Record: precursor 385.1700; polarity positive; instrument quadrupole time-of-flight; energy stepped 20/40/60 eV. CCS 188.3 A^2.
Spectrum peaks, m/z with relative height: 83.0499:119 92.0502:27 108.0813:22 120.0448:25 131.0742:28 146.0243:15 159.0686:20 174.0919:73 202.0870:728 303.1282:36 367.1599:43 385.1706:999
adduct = [M+H]+
neutral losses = H2O (water) to 367.1599
formula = C20H24N4O2S
smiles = CC1CC1C(=O)Nc1cccc(C(=O)Nc2ncc(C3CCNCC3)s2)c1
